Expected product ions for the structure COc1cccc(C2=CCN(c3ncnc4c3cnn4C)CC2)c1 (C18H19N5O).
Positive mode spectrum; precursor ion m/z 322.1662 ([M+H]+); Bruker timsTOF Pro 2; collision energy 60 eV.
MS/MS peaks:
78.035, 2 C5H4N+
106.041, 5
108.057, 3
115.055, 3 C9H7+
133.052, 100 C6H5N4+
135.067, 5 C6H7N4+
162.078, 62 C7H8N5+
Collision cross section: 182.7
